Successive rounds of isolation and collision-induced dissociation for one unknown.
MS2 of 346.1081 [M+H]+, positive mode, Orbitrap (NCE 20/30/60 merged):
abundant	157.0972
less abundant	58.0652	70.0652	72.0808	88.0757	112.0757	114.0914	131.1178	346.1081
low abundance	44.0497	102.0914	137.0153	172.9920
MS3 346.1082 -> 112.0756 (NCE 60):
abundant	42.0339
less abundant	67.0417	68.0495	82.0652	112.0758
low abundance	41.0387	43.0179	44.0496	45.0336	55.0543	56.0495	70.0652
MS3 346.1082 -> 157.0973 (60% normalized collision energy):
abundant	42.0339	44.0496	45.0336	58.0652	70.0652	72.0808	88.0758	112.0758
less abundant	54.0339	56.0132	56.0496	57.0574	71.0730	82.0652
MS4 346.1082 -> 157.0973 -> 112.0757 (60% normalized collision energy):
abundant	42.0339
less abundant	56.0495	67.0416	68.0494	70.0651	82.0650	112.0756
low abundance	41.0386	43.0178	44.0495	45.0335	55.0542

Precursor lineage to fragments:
C15H22Cl2N3O2+ -(C9H12Cl2N2O)-> C6H10NO+
C15H22Cl2N3O2+ -(C8H9Cl2N)-> C7H13N2O2+ -(CH3NO)-> C6H10NO+
Formula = C15H21Cl2N3O2
Smiles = CN1CCOC(CNC(=O)NCCc2cc(Cl)cc(Cl)c2)C1
